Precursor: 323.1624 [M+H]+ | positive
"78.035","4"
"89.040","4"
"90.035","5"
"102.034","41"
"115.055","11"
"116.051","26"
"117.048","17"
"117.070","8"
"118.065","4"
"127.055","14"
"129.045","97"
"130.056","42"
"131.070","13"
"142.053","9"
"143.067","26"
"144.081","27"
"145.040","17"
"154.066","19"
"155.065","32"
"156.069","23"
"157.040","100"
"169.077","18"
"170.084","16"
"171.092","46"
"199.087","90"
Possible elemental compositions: C9H20ClFN10 (+1.9 ppm), C17H18N6O (+2.8 ppm), C22H20F2 (+5.6 ppm), C12H18F4N6 (+6.9 ppm); 38 CHNOPSFCl formulas within 10 ppm. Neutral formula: C17H18N6O. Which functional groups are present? amide, aniline nitrogen, nitrile, benzene ring, pyrrolidine. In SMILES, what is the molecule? c1(C(=O)Nc2n[nH]c(C3CC3)n2)ccc(N2CCCC2)c(C#N)c1. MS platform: Bruker timsTOF Pro 2. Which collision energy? 60 eV. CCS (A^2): 184.8.
